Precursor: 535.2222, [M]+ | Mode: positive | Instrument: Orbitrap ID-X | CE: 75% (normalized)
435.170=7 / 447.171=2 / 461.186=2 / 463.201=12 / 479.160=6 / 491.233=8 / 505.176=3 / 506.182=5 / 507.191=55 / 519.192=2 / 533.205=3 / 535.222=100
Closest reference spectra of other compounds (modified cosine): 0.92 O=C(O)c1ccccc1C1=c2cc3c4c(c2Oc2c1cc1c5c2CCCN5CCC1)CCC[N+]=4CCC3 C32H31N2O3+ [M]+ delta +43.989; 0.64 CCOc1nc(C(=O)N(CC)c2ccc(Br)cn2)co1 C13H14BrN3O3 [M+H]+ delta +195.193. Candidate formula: C33H31N2O5+. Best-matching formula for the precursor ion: C33H31N2O5+. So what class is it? Benzopyrans / 1-benzopyrans. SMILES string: c12c3cc4c(c1CCC[N+]=2CCC3)Oc1c(cc2c3c1CCCN3CCC2)C=4c1ccc(C(=O)O)cc1C(=O)O.
